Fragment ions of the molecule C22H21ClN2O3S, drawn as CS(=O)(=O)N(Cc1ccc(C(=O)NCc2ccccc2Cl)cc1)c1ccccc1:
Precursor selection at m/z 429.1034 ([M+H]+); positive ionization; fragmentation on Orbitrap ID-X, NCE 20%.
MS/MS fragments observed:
mass/charge,I %
429.103,100
390.102,5
350.118,19
288.069,10
258.068,5
184.042,5
125.015,10
